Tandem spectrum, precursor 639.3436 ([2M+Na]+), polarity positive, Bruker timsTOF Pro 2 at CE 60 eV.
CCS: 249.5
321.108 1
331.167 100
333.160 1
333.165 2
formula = C13H28N2O4S
rdbe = 1
